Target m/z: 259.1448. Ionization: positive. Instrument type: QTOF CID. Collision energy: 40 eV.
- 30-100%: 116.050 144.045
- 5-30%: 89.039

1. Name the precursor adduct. [M+H]+
2. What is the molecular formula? C15H18N2O2
3. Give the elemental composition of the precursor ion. C15H19N2O2+
4. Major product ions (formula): 144.045 C9H6NO+; 116.050 C8H6N+
5. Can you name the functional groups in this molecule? amide; benzene ring; indole; morpholine
6. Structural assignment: CC1OCCN(C(=O)c2cccc3[nH]ccc23)C1C
7. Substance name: 4-(2,3-dimethylmorpholine-4-carbonyl)-1H-indole
